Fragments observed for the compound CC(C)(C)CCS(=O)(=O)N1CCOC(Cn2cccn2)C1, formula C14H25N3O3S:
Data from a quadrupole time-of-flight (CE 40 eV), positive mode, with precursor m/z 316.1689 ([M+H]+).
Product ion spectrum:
316.1690 ... 999 "C14H26N3O3S+"
168.1137 ... 646 "C8H14N3O+"
98.0608 ... 463 "C5H8NO+"
100.0761 ... 359 "C5H10NO+"
125.0716 ... 268 "C6H9N2O+"
107.0609 ... 173 "C6H7N2+"
123.0559 ... 172 "C6H7N2O+"
108.0689 ... 166 "C6H8N2+"
68.0496 ... 152 "C4H6N+"
136.0878 ... 149 "C7H10N3+"
192.1061 ... 130 "C8H18NO2S+"
108.0120 ... 78 "C2H6NO2S+"
85.1016 ... 76 "C6H13+"
82.0650 ... 71 "C5H8N+"
81.0447 ... 68 "C4H5N2+"
69.0450 ... 45 "C3H5N2+"
146.0275 ... 44 "C5H8NO2S+"
Collision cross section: 174.2
